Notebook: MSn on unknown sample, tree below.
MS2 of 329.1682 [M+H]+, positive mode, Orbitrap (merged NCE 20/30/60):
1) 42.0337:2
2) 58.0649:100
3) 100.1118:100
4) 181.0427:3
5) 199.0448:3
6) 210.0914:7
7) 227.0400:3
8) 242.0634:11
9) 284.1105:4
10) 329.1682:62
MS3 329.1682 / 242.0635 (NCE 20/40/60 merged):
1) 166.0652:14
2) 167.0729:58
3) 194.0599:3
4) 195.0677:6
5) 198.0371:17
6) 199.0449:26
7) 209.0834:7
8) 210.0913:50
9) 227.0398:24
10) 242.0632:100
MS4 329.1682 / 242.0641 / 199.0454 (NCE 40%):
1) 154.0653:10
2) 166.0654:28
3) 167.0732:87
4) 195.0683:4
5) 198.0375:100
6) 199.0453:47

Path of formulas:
C19H25N2OS+, minus C5H13N gives C14H12NOS+, minus C2H3O gives C12H9NS+
1. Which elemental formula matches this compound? C19H24N2OS
2. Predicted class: Benzothiazines / Phenothiazines
3. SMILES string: COc1ccc2c(c1)N(CC(C)CN(C)C)c1ccccc1S2
4. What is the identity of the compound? Levomepromazine
